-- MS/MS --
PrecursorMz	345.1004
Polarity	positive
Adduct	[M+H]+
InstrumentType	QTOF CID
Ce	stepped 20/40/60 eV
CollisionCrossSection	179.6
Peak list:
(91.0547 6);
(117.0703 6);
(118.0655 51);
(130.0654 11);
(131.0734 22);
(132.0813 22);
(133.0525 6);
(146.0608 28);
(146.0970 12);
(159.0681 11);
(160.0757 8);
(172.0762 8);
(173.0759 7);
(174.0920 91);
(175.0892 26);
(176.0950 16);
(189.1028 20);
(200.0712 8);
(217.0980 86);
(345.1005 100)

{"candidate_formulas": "C11H16F4N4O2S (+0.3 ppm), C10H17N8O2PS (-0.5 ppm), C18H17ClN2O3 (+1.0 ppm); 90 CHNOPSFCl formulas within 10 ppm", "formula": "C18H17ClN2O3", "groups": "amide, benzene ring, aryl chloride", "name": "1-[2-(2-chlorophenoxy)acetyl]-1,2,3,4-tetrahydroquinoline-5-carboxamide", "smiles": "NC(=O)c1cccc2c1CCCN2C(=O)COc1ccccc1Cl"}
